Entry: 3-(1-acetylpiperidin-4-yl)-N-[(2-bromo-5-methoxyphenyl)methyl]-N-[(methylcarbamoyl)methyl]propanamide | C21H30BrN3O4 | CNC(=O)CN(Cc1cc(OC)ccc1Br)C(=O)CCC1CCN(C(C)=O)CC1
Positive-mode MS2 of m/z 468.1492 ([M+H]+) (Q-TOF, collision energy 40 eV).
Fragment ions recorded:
140.107	49
182.118	2
198.976	100
228.003	60
287.040	6
Ion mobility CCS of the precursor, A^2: 193.5
